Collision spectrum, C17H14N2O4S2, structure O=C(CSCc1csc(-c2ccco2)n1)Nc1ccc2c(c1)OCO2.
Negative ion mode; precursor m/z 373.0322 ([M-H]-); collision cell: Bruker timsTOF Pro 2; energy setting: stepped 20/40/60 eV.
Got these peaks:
136.040:100[C7H6NO2-] 339.045:68 209.015:45 178.051:32[C9H8NO3-] 210.004:25[C9H8NOS2-] 373.032:24[C17H13N2O4S2-] 108.045:17[C6H6NO-] 134.025:15[C7H4NO2-] 107.038:11[C6H5NO-] 95.014:9 146.061:5[C9H8NO-] 246.021:4
CCS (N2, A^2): 191.8
